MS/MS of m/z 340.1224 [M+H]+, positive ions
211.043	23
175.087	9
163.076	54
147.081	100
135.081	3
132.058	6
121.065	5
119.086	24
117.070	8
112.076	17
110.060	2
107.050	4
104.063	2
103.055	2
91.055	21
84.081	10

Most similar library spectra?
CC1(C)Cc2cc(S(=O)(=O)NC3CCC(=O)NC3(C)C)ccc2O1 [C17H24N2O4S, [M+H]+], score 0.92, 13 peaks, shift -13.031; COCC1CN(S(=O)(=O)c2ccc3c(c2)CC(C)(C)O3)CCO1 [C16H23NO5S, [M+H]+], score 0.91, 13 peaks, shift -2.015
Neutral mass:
339.1140
Formula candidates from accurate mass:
C13H23Cl2F4N (+2.2 ppm), C16H21NO5S (+3.2 ppm), C16H22ClN3OS (-6.2 ppm), C8H20ClF2N5O5 (+8.9 ppm); 62 CHNOPSFCl formulas within 10 ppm
What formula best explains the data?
C16H21NO5S
Which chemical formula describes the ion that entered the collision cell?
C16H22NO5S+
Are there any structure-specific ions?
91.055 = benzyl/tropylium
DBE:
7
Output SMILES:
CN(C1CC(C(=O)O)C1)S(=O)(=O)c1ccc2c(c1)CC(C)(C)O2
Which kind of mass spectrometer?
Bruker timsTOF Pro 2
Energy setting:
40 eV
CCS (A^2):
178.4
